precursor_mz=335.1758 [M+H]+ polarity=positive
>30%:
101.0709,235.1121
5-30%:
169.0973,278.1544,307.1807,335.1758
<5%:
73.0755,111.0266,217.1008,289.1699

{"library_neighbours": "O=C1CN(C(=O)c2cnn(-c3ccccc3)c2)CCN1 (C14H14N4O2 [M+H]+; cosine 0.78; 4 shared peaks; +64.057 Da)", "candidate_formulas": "C13H24ClFN6O (+0.3 ppm), C21H22N2O2 (+1.2 ppm), C11H23FN8OS (-4.3 ppm), C20H27ClO2 (-4.3 ppm); 40 CHNOPSFCl formulas within 10 ppm", "formula": "C21H22N2O2", "groups": "amide; lactam; benzene ring; piperazine", "smiles": "O=C1CN(C(=O)CCCc2ccc3c(c2)-c2ccccc2C3)CCN1", "name": "4-[4-(9H-fluoren-3-yl)butanoyl]piperazin-2-one", "instrument": "Bruker timsTOF Pro 2", "collision_energy": "20 eV", "ccs": "181.3"}
